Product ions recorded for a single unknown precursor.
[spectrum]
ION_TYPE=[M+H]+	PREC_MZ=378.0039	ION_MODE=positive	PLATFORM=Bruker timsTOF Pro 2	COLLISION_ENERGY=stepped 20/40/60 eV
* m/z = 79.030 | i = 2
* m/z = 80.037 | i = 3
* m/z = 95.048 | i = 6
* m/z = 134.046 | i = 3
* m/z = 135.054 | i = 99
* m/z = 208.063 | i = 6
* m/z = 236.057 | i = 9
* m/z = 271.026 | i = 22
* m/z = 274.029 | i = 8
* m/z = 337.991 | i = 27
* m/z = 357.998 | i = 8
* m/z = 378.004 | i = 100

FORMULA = C12H7ClF3N5O2S
SMILES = O=S(=O)(Nc1nc2ncccn2n1)c1c(Cl)cccc1C(F)(F)F
NAME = 2-chloro-N-{[1,2,4]triazolo[1,5-a]pyrimidin-2-yl}-6-(trifluoromethyl)benzene-1-sulfonamide
